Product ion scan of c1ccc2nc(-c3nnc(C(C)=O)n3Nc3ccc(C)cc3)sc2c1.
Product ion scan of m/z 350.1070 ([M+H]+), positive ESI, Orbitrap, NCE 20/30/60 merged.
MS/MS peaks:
79.0540	32	C6H7+
91.0541	14	C7H7+
106.0650	100	C7H8N+
119.0603	9
150.0007	9
161.0167	60
177.0118	9
180.0115	12
215.0929	18	C11H11N4O+
231.0464	18
350.1068	38	C18H16N5OS+
